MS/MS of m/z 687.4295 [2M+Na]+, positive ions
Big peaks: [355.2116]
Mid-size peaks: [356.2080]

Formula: C18H28N4O2
Instrument: Bruker timsTOF Pro 2
Collision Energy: stepped 20/40/60 eV
Ccs: 257.1
